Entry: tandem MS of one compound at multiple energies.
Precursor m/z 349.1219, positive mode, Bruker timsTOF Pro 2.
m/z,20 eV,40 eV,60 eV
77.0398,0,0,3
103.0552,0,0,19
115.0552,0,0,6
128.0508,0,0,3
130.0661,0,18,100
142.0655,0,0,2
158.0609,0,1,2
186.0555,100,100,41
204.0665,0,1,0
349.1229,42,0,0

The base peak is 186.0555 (C11H8NO2+) when the collision energy is low and 130.0661 (C9H8N+) when it is high.
- Give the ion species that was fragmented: [M+H]+
- Write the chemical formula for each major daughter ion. 186.0555 C11H8NO2+; 130.0661 C9H8N+
- Molecular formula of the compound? C17H20N2O4S
- SMILES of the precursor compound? Cc1c(C(=O)N2CCC(C)S(=O)(=O)CC2)c(O)nc2ccccc12
